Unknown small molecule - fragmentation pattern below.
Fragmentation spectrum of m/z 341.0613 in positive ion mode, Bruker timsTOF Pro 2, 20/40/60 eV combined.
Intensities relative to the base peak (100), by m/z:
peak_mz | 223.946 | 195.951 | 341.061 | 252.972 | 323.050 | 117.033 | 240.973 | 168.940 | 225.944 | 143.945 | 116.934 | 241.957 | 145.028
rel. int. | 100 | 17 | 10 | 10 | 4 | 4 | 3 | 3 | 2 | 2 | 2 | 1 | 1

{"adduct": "[M+H]+", "formula": "C13H17BrN4O2", "smiles": "CC(C)(C)C(O)CNC(=O)c1cnn2cc(Br)cnc12"}
